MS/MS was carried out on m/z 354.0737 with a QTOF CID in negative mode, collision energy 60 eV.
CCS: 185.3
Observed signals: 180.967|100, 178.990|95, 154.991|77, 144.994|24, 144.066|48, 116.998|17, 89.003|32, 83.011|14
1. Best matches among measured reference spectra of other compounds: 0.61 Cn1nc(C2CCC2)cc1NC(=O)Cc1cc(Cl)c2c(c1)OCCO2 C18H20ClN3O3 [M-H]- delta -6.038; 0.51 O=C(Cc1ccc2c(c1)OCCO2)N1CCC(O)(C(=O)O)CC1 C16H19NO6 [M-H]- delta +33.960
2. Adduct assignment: [M-H]-
3. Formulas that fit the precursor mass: C13H9F4N7O (+1.4 ppm), C16H18ClNO6 (-3.6 ppm), C13H19ClFNO7 (-6.8 ppm), C12H19F2N3O3S2 (-7.4 ppm), C14H17N3O6S (-8.0 ppm); 112 CHNOPSFCl formulas within 10 ppm
4. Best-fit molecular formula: C16H18ClNO6
5. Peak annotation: 178.990 C9H4ClO2-, 154.991 C7H4ClO2-, 144.066 C6H10NO3-
6. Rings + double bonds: 8
7. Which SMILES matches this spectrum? O=C(O)CC1CN(C(=O)Cc2cc(Cl)c3c(c2)OCCO3)CCO1
